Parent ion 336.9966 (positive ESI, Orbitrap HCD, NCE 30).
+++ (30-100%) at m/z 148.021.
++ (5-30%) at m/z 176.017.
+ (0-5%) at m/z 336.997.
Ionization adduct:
[M+H]+
Molecular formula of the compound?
C15H10Cl2N2OS
Main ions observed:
176.017 C9H6NOS+, 148.021 C8H6NS+
If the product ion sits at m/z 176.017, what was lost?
C6H5Cl2N
From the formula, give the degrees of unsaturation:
11
Groups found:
amide, benzene ring, thiazole, aryl chloride
Structure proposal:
O=C(Cc1nc2ccccc2s1)Nc1c(Cl)cccc1Cl
